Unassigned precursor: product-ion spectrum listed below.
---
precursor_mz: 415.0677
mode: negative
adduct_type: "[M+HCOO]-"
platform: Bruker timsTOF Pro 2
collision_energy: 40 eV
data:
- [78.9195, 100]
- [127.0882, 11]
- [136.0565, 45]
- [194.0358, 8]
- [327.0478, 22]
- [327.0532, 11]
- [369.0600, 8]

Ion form [M+HCOO]-; neutral M computed as 415.0677 - 44.9982 = 370.0695.
The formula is C16H20BrFN2O2 (+0.8 ppm, RDBE 7).
Fragment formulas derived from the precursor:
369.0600 C16H19BrFN2O2-, loss of formic acid from the adduct (CH2O2)
327.0532 C14H17BrFN2O-, loss of C3H4O3
136.0565 C8H7FN-, loss of C9H14BrNO4
127.0882 C6H11N2O-, loss of C11H10BrFO3
78.9195 Br-, loss of C17H21FN2O4; bromide
Which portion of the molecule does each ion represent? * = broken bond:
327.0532 *N1CCCC(C(=O)NCCc2ccc(F)c(Br)c2)C1
136.0565 *NCCc1ccc(F)c(*)c1
127.0882 *NC(=O)C1CCCN(*)C1
So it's N(CCc1ccc(F)c(Br)c1)C(=O)C1CCCN(C(C)=O)C1, which fits C16H20BrFN2O2.
